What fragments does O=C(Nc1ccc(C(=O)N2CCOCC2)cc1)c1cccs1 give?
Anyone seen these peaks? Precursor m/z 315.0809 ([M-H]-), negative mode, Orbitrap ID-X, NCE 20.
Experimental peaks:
Peak: 315.0800, Intensity: 100 C16H15N2O3S-
Peak: 82.9955, Intensity: 11 C4H3S-
Peak: 162.0189, Intensity: 2
